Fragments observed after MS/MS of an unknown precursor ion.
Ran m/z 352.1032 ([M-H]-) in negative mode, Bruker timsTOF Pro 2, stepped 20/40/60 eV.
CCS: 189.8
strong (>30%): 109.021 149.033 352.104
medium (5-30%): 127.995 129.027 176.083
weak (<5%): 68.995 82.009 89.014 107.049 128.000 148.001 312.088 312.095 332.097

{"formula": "C15H14F3N5O2", "smiles": "O=C(Nc1ccc(N2CCCC2=O)cn1)c1cnn(CC(F)(F)F)c1"}
